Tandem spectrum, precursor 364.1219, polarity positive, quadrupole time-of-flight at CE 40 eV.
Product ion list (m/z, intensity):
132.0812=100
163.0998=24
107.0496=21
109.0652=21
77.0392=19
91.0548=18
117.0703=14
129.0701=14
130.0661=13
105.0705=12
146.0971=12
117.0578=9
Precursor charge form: [M+H]+
MONOISOTOPIC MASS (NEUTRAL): 363.1140
Dominant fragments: 163.0998 C10H13NO+; 132.0812 C9H10N+; 129.0701 C10H9+; 117.0703 C9H9+; 109.0652 C7H9O+; 107.0496 C7H7O+; 91.0548 C7H7+; 77.0392 C6H5+
Which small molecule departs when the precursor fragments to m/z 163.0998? C8H9O4S
MolecularFormula: C18H21NO5S
Output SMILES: c1(C2CN(S(=O)(=O)c3cc(OC)ccc3OC)CCO2)ccccc1
